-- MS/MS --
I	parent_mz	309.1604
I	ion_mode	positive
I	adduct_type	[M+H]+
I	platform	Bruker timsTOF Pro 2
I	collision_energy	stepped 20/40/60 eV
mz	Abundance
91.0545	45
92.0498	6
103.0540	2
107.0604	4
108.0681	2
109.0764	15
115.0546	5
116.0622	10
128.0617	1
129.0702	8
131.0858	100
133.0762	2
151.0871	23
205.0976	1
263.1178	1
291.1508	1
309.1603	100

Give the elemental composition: C19H20N2O2
Report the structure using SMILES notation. c1cc(NC(=O)C2CCCc3ccccc32)ccc1NC(C)=O
